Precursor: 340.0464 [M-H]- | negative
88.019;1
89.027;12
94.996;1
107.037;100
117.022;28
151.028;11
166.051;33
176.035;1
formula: C15H13F2NO4S
smiles: COC(=O)c1ccc(NC(=O)Cc2ccsc2)c(OC(F)F)c1
instrument: Bruker timsTOF Pro 2
collision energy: 60 eV
ccs: 176.2
